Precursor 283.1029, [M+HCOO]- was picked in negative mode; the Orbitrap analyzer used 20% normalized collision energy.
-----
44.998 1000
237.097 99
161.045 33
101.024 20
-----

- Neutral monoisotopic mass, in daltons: 238.1053
- Which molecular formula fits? C9H18O7
- Class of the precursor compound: Organic oxygen compounds / Organooxygen compounds
- Resolved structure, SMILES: CC(O)COC1OC(CO)C(O)C(O)C1O
